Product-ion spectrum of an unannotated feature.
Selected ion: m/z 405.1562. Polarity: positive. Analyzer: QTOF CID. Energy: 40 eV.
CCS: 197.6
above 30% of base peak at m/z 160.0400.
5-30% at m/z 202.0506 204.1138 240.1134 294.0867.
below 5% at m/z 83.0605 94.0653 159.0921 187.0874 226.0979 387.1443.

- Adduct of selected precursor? [M+H]+
- Identify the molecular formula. C22H20N4O4
- Identify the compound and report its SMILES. Cc1c(NC(=O)CCN2C(=O)c3ccccc3C2=O)c(=O)n(-c2ccccc2)n1C
